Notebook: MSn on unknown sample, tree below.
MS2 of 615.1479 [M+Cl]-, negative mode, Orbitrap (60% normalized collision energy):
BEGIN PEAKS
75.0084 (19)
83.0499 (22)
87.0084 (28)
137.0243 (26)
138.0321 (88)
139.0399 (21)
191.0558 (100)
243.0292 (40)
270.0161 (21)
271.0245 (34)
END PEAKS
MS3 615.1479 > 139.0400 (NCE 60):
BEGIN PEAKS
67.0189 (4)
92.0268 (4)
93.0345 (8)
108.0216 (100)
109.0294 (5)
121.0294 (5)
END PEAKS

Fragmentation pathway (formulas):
C27H32ClO14- -(C20H25ClO11)-> C7H7O3-
Molecular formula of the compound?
C27H32O14
Which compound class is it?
Carbohydrates and carbohydrate conjugates
Translate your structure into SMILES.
O=C(OCC1OC(Oc2ccc(O)cc2COC(=O)C2(O)C(O)CCC(O)C2O)C(O)C(O)C1O)c1ccccc1
